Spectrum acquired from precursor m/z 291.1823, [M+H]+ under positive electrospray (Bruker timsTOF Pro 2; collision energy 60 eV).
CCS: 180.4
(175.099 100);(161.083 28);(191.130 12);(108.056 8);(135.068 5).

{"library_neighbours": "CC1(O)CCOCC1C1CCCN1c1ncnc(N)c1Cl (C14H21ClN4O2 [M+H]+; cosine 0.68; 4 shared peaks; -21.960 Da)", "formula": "C15H22N4O2", "fragments": "191.130 C10H15N4+; 175.099 C9H11N4+; 161.083 C8H9N4+; 135.068 C6H7N4+", "rdbe": "7", "smiles": "CC(C)(C)c1cc2c(NC3CC(O)C(O)C3)nccn2n1"}
